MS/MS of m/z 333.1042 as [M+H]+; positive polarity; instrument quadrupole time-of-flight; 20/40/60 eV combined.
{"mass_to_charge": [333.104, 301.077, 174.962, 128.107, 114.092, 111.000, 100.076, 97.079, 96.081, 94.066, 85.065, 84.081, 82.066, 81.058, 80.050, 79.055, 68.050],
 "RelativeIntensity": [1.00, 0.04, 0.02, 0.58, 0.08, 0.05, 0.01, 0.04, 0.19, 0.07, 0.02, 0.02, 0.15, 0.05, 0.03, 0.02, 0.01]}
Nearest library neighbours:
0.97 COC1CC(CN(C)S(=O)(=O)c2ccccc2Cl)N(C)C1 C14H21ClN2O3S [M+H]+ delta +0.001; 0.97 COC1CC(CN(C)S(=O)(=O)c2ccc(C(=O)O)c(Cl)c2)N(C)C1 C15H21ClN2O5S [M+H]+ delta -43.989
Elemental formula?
C14H21ClN2O3S
Candidate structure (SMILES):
c1(S(=O)(=O)N(C)CC2CC(OC)CN2C)cccc(Cl)c1
